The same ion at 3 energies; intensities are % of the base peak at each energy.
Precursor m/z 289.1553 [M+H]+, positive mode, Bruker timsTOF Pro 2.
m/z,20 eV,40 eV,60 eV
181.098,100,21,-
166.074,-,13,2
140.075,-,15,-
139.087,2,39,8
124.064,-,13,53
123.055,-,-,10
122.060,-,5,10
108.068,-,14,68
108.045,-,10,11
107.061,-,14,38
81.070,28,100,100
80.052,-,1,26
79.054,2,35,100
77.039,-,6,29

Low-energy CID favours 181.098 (C9H13N2O2+), whereas high-energy CID favours 79.054 (C6H7+).
Major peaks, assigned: 181.098 C9H13N2O2+; 166.074 C8H10N2O2+; 139.087 C7H11N2O+; 108.068 C6H8N2+; 108.045 C6H6NO+; 107.061 C6H7N2+; 81.070 C6H9+; 79.054 C6H7+. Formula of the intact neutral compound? C16H20N2O3. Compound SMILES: COc1ccc(NC(C)=O)cc1NC(=O)C1CC=CCC1.
